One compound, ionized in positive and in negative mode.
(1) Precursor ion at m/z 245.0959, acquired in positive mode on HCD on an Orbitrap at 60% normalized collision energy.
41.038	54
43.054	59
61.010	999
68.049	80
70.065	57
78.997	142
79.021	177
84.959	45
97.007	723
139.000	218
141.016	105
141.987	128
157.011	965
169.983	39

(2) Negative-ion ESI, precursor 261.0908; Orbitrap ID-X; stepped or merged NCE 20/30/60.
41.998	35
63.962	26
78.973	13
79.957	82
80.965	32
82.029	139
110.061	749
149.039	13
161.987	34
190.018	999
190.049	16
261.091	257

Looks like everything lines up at 262.0992 from 245.0959 as [M+H-H2O]+, 262.0981 from 261.0908 as [M-H]- neutral.
1. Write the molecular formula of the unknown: C10H18N2O4S
2. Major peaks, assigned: from the [M-H]- precursor, 190.018 C6H8NO4S-; 161.987 C4H4NO4S-; 110.061 C6H8NO-; 82.029 C4H4NO-; 79.957 O3S-
3. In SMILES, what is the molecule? O=C(O)C1CCC(NS(=O)(=O)N2CCCC2)C1
